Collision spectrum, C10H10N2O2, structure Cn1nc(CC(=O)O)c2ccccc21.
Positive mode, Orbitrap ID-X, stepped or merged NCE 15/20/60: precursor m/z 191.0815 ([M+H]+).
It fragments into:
145.0758|100
91.0538|36
118.0647|20
191.0814|19
117.0569|6
